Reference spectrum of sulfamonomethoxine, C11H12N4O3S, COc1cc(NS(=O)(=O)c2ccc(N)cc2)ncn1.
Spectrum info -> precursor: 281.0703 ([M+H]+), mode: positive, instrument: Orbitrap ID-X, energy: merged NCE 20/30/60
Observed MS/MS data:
strong (>30%): 92.049 108.044 126.066 156.011 281.072
medium (5-30%): 65.038 85.039 110.060 135.080 188.013 215.093
weak (<5%): 80.049
